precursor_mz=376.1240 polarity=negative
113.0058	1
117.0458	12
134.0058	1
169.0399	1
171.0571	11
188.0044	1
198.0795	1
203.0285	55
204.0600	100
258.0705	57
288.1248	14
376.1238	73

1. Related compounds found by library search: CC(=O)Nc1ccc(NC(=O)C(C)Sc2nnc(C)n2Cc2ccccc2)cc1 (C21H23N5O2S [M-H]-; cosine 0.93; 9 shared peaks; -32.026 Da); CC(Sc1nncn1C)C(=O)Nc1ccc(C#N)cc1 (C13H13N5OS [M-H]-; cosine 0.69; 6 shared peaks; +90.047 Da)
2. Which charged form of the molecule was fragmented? [M-H]-
3. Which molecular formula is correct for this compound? C20H19N5OS
4. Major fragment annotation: 258.0705 C13H12N3OS-; 204.0600 C10H10N3S-; 203.0285 C10H7N2OS-
5. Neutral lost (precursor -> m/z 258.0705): C7H6N2
6. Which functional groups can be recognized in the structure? amide, nitrile, thioether, benzene ring
7. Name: 2-[(4-benzyl-5-methyl-4H-1,2,4-triazol-3-yl)sulfanyl]-N-(3-cyanophenyl)propanamide
8. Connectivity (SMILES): Cc1nnc(SC(C)C(=O)Nc2cccc(C#N)c2)n1Cc1ccccc1
9. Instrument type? Bruker timsTOF Pro 2
10. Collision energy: 20 eV
11. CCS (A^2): 189.5
